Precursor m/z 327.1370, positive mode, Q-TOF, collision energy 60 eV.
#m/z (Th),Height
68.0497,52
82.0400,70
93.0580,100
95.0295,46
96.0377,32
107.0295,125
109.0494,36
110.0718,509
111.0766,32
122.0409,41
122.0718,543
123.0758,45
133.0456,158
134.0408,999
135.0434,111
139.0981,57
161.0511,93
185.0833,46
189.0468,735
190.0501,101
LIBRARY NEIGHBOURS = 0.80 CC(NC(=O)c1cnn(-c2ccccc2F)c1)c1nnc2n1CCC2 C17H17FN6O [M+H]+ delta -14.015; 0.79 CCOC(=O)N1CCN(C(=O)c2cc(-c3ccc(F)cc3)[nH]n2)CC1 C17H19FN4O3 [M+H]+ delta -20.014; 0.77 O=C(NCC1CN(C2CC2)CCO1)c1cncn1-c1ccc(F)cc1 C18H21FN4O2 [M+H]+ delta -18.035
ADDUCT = [M+H]+
NEUTRAL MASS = 326.1291
FORMULA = C16H15FN6O
SMILES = O=C(NCc1nnc2n1CCC2)c1cc(-c2ccc(F)cc2)[nH]n1
